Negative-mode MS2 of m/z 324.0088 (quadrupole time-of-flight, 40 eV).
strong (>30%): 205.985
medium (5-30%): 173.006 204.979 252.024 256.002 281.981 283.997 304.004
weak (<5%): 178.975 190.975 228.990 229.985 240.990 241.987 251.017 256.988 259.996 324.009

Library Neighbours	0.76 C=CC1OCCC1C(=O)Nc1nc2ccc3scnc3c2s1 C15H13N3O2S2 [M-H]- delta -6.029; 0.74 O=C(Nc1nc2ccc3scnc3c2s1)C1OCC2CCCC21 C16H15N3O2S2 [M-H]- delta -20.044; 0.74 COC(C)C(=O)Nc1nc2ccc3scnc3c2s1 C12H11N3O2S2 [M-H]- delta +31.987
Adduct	[M-H]-
Candidate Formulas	C9H12ClF4NO3S (-0.5 ppm), C13H9F2N3OS2 (+1.7 ppm), C11H14F2NO2PS2 (-3.3 ppm), C12H11N3O4S2 (-9.3 ppm), C12H17Cl2NOS2 (+9.9 ppm); 86 CHNOPSFCl formulas within 10 ppm
Formula	C13H9F2N3OS2
Fragments	304.004 C13H7FN3OS2-, 283.997 C13H6N3OS2-, 205.985 C8H4N3S2-, 190.975 C8H3N2S2-
Neutral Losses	FH (hydrogen fluoride) to 304.004
Rdbe	10
Smiles	O=C(Nc1nc2ccc3scnc3c2s1)C1CC(F)(F)C1
